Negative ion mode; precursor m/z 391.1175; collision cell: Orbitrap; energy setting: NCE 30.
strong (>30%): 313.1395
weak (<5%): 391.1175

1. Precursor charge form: [M-H]-
2. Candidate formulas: C14H19F3N6O2S (+1.4 ppm), C16H25FN2O4S2 (+2.0 ppm), C13H18F2N6O6 (-2.1 ppm); 80 CHNOPSFCl formulas within 5 ppm
3. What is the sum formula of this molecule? C14H19F3N6O2S
4. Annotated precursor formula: C14H18F3N6O2S-
5. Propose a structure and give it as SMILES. Cc1c(NCC2CCCN2S(C)(=O)=O)nn2c(C(F)(F)F)nnc2c1C
